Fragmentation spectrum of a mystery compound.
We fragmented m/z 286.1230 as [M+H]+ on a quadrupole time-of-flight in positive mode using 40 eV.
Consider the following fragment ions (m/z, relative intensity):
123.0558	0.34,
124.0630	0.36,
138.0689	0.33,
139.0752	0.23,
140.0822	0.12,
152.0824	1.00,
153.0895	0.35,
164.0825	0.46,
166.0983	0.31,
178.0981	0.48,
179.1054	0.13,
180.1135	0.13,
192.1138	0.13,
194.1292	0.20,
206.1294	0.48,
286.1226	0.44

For [M+H]+ the neutral molecule weighs 286.1230 - 1.0073 = 285.1157.
formula_candidates=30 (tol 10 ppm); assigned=C12H19N3O3S; error=+3.5 ppm; rdbe=5
Going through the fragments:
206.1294 C11H16N3O+, loss of CH4O2S
178.0981 C9H12N3O+, loss of C3H8O2S
166.0983 C8H12N3O+, loss of C4H8O2S
164.0825 C8H10N3O+, loss of C4H10O2S
152.0824 C7H10N3O+, loss of C5H10O2S
124.0630 C6H8N2O+, loss of C6H12NO2S
123.0558 C6H7N2O+, loss of C6H13NO2S
Observed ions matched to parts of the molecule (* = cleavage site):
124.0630 *c1nc(C)cc(OC)n1
123.0558 *c1nc(C)cc(OC)n1
Everything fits COc1cc(C)nc(N2CCS(=O)(=O)CC(C)C2)n1, a C12H19N3O3S molecule.
